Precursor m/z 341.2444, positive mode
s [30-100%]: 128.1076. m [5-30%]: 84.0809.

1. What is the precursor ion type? [M+H]+
2. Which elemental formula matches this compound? C18H32N2O4
3. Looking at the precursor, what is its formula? C18H33N2O4+
4. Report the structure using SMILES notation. CCOC1CC(NC(=O)C(C)(C)N2CCOCC2)C12CCOCC2
5. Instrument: Bruker timsTOF Pro 2
6. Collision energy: 60 eV
7. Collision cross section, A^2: 185.6
